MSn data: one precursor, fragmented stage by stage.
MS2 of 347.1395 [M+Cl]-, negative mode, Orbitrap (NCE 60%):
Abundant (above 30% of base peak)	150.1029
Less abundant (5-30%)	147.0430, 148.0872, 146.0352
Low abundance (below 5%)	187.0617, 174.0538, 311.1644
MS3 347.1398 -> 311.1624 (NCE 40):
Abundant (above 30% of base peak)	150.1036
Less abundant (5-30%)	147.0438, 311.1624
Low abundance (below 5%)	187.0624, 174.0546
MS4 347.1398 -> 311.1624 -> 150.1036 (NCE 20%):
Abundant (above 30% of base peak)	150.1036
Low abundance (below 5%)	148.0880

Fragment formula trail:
C16H20ClN6O- -(ClH)-> C16H19N6O- -(C8H7N3O)-> C8H12N3-
Q: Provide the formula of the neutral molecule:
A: C16H20N6O
Q: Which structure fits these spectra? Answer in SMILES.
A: COc1ccc2[nH]c(CN3CCC(c4ncc[nH]4)CC3)nc2n1
